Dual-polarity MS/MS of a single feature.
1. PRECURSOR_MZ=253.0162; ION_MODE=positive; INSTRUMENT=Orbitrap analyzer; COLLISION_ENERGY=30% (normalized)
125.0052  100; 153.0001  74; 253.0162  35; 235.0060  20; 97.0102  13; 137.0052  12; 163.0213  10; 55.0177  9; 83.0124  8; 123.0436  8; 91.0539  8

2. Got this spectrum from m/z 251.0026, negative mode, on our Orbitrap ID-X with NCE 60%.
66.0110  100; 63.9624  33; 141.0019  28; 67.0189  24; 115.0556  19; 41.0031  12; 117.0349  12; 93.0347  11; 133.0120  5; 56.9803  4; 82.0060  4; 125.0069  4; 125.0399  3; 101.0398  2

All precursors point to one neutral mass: 252.0089 from 253.0162 as [M+H]+; 252.0099 from 251.0026 as [M-H]-.
Give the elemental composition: C11H8O5S
What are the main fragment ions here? from the [M-H]- precursor, 141.0019 C6H5O2S-; 82.0060 C4H2O2-; 67.0189 C4H3O-; 66.0110 C4H2O-; 63.9624 O2S-
Structure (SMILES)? O=C(O)c1ccoc1S(=O)(=O)c1ccccc1
